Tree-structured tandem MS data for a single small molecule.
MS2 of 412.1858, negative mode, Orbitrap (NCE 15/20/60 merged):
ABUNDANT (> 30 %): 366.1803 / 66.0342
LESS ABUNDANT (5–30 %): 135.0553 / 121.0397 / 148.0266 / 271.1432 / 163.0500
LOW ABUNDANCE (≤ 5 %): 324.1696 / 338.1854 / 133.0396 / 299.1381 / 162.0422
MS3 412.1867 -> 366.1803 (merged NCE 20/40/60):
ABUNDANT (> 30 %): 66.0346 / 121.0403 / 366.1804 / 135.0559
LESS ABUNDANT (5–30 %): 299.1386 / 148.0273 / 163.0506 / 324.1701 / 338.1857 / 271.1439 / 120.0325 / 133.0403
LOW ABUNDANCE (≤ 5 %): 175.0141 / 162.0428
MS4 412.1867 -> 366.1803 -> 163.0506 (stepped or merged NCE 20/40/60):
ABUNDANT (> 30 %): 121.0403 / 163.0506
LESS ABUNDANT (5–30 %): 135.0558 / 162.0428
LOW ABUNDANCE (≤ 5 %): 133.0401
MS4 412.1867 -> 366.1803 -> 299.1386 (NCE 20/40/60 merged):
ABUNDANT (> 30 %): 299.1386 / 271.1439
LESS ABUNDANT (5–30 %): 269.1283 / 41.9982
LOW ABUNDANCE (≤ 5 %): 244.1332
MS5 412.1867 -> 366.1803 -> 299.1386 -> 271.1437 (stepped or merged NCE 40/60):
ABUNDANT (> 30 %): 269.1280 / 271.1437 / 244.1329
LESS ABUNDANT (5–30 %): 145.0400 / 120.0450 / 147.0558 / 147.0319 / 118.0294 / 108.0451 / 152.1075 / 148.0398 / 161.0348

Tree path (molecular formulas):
C22H26N3O5- -(CH2O2)-> C21H24N3O3- -(C13H17NO)-> C8H7N2O2-
C22H26N3O5- -(CH2O2)-> C21H24N3O3- -(C4H5N)-> C17H19N2O3- -(CO)-> C16H19N2O2-
ADDUCT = [M+HCOO]-
FORMULA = C21H25N3O3
NAME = N-(3-oxo-3,4-dihydro-2H-1,4-benzoxazin-7-yl)-2-[1-(1H-pyrrol-1-ylmethyl)cyclohexyl]acetamide
SMILES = O=C(CC1(Cn2cccc2)CCCCC1)Nc1ccc2c(c1)OCC(=O)N2
